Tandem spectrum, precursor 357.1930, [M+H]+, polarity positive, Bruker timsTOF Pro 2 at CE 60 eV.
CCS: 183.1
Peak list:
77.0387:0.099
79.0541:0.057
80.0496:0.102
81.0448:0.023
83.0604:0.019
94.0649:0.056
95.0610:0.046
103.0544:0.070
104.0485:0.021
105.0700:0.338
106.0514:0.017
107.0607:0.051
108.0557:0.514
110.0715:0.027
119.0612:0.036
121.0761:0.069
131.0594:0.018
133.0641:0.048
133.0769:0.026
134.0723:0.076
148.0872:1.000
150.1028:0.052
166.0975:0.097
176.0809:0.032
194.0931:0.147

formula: C19H24N4O3
smiles: Cc1ccccc1CN(C)C(=O)C1CCC(C(=O)O)N1c1cnn(C)c1
